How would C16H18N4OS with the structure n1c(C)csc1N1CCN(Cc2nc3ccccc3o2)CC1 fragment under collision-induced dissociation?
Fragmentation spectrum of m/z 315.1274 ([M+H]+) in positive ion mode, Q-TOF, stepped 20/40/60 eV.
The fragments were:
mass | int | Ion
:--- | :--- | :---
80.0500 | 13 | C5H6N+
82.0655 | 26 | C5H8N+
114.0379 | 6 | 
115.0333 | 30 | C4H7N2S+
141.0491 | 61 | C6H9N2S+
167.0649 | 12 | C8H11N2S+
196.0911 | 69 | C9H14N3S+
315.1279 | 100 | C16H19N4OS+
CCS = 176.7
